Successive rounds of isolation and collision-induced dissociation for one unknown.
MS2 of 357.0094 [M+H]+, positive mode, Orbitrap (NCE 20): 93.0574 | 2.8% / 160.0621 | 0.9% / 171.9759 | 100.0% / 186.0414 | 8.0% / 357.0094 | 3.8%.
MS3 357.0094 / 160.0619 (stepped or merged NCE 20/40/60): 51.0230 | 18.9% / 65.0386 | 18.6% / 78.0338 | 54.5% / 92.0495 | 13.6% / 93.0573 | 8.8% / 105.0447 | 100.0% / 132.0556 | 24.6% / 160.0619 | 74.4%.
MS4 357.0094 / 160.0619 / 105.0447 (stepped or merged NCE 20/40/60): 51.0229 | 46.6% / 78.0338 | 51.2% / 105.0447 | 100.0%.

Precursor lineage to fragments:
C14H10BrN6O+, minus C7H4BrNO gives C7H6N5+, minus CHN3 gives C6H5N2+
Which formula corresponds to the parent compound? C14H9BrN6O
Best-matching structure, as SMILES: N#Cc1ccc(NC(=O)Nc2ccccc2Br)c2n[nH]nc12
